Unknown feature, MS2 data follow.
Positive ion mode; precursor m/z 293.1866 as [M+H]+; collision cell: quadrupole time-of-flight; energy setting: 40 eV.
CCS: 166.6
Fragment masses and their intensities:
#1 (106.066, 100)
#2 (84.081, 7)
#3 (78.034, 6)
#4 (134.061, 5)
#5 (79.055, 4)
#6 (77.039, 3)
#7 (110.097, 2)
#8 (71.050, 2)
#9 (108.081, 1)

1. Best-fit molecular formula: C16H24N2O3
2. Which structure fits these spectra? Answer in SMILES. CCc1cccnc1C(=O)N1CC(COC)OC(C)(C)C1
